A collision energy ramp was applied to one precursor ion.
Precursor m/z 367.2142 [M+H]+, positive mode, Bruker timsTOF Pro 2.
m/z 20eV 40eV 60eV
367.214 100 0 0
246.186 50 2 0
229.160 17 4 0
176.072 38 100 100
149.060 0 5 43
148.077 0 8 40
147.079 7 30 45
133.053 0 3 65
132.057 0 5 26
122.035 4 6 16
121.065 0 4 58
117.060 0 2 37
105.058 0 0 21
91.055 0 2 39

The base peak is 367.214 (C21H27N4O2+) when the collision energy is low and 176.072 (C10H10NO2+) when it is high.
{"fragments": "246.186 C16H24NO+, 229.160 C16H21O+, 176.072 C10H10NO2+, 148.077 C9H10NO+, 133.053 C6H5N4+, 122.035 C5H4N3O+, 121.065 C8H9O+, 117.060 C8H7N+", "formula": "C21H26N4O2", "smiles": "O(C)c1ccc2c(c1)CN(C(=O)Nc1ccncn1)C(C1CCCCC1)C2"}
